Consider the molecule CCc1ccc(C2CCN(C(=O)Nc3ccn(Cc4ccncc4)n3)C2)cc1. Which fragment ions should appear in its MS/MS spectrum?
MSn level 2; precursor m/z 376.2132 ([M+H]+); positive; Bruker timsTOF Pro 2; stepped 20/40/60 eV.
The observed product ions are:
# m/z,RA (%)
91.0549,5
92.0500,24
115.0547,2
117.0704,8
122.0353,4
129.0702,3
130.0775,3
131.0859,13
159.1172,8
176.1438,19
201.0775,43
230.1039,2
376.2138,100
